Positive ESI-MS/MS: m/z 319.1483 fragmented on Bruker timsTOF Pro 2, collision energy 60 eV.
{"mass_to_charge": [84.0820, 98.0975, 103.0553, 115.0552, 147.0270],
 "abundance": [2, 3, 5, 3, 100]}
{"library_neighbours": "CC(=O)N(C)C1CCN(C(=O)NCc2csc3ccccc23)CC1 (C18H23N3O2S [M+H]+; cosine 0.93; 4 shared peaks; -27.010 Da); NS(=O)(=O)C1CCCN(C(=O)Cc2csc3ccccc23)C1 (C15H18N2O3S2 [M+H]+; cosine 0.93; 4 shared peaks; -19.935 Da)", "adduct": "[M+H]+", "formula": "C17H22N2O2S", "fragments": "147.0270 C9H7S+", "smiles": "CC(O)CN1CCN(C(=O)Cc2csc3ccccc23)CC1"}
